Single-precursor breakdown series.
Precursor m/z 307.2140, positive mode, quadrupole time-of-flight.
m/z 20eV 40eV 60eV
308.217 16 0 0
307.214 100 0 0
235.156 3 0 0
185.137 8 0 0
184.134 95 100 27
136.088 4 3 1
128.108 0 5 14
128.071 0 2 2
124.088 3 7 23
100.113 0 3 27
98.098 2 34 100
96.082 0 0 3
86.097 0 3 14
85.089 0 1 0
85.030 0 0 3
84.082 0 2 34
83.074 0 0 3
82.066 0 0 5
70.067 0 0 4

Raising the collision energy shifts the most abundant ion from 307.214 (C16H27N4O2+) to 98.098 (C6H12N+).
Q: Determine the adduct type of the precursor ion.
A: [M+H]+
Q: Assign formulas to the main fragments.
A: 184.134 C10H18NO2+, 128.108 C7H14NO+, 124.088 C6H10N3+, 100.113 C6H14N+, 98.098 C6H12N+, 86.097 C5H12N+, 84.082 C5H10N+
Q: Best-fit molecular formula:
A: C16H26N4O2
Q: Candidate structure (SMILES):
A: Cn1c(CN2CC(C)(C)OC3(CCOC3)C2)nnc1C1CC1
Q: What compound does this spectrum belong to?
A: 9-[(5-cyclopropyl-4-methyl-4H-1,2,4-triazol-3-yl)methyl]-7,7-dimethyl-2,6-dioxa-9-azaspiro[4.5]decane
